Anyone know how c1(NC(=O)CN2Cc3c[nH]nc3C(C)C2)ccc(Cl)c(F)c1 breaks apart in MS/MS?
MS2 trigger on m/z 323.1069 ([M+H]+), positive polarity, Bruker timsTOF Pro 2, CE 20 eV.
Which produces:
109.077  16 [C6H9N2+]
121.076  3 [C7H9N2+]
123.092  2 [C7H11N2+]
138.103  40
150.103  76
158.017  7 [C7H6ClFN+]
215.039  27 [C9H9ClFN2O+]
323.108  100 [C15H17ClFN4O+]
